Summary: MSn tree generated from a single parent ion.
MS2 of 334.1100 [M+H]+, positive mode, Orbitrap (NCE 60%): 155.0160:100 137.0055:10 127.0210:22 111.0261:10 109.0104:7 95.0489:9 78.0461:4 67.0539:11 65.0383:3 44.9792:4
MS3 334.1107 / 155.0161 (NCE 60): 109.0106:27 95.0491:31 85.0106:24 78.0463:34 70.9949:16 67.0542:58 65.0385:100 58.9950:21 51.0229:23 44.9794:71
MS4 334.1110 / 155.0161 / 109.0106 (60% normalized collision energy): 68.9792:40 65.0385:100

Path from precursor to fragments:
C17H20NO4S+, minus C10H13NO2 gives C7H7O2S+, minus CH2O2 gives C6H5S+
1. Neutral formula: C17H19NO4S
2. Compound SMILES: c12ccccc1OCC(CN(C)Cc1cc(C(=O)O)sc1C)O2
